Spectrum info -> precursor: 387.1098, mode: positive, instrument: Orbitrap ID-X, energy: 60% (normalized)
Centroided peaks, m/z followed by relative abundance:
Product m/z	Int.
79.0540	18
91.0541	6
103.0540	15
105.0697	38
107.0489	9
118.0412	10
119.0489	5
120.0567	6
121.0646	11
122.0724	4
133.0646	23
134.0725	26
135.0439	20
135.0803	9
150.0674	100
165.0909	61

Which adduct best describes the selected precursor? [M+H]+. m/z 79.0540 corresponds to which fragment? C6H7+. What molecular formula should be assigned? C20H19ClN2O4. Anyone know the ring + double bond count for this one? 12. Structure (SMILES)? COc1ccc(CCNC(=O)c2cc(-c3ccccc3Cl)on2)cc1OC. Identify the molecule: 5-(2-chlorophenyl)-N-[2-(3,4-dimethoxyphenyl)ethyl]-1,2-oxazole-3-carboxamide.
